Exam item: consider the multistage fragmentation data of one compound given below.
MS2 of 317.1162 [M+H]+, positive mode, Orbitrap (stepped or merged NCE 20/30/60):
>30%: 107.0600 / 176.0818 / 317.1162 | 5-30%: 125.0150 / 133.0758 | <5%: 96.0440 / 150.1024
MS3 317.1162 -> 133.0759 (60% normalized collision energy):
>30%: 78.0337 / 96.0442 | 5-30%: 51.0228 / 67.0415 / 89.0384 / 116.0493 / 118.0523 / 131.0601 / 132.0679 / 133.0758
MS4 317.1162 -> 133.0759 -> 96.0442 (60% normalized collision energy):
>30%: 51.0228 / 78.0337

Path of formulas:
C16H18ClN4O+ -(C8H9ClN2O)-> C8H9N2+
1. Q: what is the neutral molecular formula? C16H17ClN4O
2. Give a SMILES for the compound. O=C(NCc1ccc(Cl)cc1)NC1CN(c2ccccn2)C1
